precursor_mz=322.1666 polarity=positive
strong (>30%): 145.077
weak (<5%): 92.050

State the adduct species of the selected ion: [M+H]+. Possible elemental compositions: C18H19N5O (+1.1 ppm), C10H20F5N5O (+1.6 ppm), C14H24FNO6 (+1.7 ppm), C11H24N5O4P (+8.5 ppm), C18H24FNOS (+9.5 ppm); 27 CHNOPSFCl formulas within 10 ppm. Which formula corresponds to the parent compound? C18H19N5O. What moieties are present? nitrile, benzene ring, imidazole. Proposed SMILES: CCc1nn(CCc2nc3ccccc3[nH]2)c(=O)c(C#N)c1CC. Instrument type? Bruker timsTOF Pro 2. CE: 40 eV. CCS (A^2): 182.1.
